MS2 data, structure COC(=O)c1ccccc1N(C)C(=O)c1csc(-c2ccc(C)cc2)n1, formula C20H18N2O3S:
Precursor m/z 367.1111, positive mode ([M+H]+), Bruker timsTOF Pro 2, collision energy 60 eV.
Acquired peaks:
```
84.9749 = 0.050;
91.0547 = 0.206 "C7H7+";
103.0547 = 0.138;
117.0576 = 0.208 "C8H7N+";
123.0268 = 0.061;
130.0655 = 0.939 "C9H8N+";
135.0266 = 0.045;
140.0501 = 0.071;
141.0568 = 0.045;
142.0654 = 0.115;
147.0267 = 0.242;
159.0140 = 0.361 "C9H5NS+";
172.0222 = 0.053 "C10H6NS+";
173.0297 = 0.060 "C10H7NS+";
174.0376 = 1.000 "C10H8NS+";
202.0326 = 0.275 "C11H8NOS+"
```
